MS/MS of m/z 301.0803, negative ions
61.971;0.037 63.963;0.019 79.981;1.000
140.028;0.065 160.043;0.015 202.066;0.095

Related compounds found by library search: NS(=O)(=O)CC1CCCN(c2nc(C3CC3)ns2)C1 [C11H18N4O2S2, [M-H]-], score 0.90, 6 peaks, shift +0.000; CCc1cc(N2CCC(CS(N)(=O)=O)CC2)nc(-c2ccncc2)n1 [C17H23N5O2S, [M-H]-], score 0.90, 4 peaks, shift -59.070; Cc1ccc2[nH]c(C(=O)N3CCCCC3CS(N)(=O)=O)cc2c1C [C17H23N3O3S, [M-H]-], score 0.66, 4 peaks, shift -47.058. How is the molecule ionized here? [M-H]-. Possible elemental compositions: C11H18N4O2S2 (+1.5 ppm), C21H15Cl (+4.5 ppm), C13H16F2N2O2S (-8.2 ppm); 53 CHNOPSFCl formulas within 10 ppm. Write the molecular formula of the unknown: C11H18N4O2S2. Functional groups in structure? sulfonamide. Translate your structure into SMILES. NS(=O)(=O)CC1CCC(Nc2nc(C3CC3)ns2)C1. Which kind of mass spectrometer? Bruker timsTOF Pro 2. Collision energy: 40 eV. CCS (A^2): 170.3.
